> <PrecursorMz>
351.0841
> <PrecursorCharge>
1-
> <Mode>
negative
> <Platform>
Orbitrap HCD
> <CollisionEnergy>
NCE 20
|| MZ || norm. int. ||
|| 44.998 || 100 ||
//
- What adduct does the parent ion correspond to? [M+HCOO]-
- What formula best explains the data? C15H18N2OS2
- Annotation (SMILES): O=C(NCc1cc(-c2ccsc2)cs1)NC1CCCC1
